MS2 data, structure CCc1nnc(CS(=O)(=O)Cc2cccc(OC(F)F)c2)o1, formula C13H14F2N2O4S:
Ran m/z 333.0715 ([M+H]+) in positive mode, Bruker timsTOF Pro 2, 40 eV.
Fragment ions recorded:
- abundant [>30%]: 157.0466 [C8H7F2O+]
- less abundant [5-30%]: 107.0493 [C7H7O+]	109.0450 [C7H6F+]	112.0635 [C5H8N2O+]	145.0704	146.0608	267.0944
- low abundance [<5%]: 83.0291	91.0540 [C7H7+]	118.0654	128.0499
